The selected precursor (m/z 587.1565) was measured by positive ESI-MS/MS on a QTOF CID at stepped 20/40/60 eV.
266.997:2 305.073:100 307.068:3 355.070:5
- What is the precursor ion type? [2M+Na]+
- Empirical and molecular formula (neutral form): C13H15FN2O2S
- Groups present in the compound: alcohol; urea; benzene ring; thiophene; aryl fluoride
- SMILES: CC(O)CNC(=O)NCc1cc2cc(F)ccc2s1
